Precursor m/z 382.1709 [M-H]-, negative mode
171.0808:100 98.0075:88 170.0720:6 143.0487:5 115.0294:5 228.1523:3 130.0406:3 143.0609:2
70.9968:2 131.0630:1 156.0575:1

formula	C20H25N5OS
fragments	170.0720 C10H8N3-; 98.0075 C4H4NS-
smiles	Cc1csc(CNC(=O)c2cc(C3CC3)nc3c2c(C)nn3C(C)(C)C)n1
instrument	Bruker timsTOF Pro 2
collision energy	60 eV
ccs	206.1
